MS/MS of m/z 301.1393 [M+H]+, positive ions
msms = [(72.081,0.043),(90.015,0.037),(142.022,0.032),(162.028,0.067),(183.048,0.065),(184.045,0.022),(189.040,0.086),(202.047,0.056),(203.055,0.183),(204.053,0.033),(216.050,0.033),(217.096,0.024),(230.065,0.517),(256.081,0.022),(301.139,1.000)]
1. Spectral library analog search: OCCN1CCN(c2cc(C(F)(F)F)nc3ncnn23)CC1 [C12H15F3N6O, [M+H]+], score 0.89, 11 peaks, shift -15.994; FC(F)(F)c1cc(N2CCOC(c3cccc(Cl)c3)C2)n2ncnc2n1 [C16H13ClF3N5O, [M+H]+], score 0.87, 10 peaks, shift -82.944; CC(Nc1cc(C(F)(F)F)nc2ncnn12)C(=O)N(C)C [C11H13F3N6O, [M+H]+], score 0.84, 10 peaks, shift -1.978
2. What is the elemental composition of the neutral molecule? C12H15F3N6
3. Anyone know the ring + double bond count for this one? 7
4. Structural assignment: CCN1CCN(c2cc(C(F)(F)F)nc3ncnn23)CC1
5. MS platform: Bruker timsTOF Pro 2
6. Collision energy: 20/40/60 eV combined
7. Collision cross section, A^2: 166.0
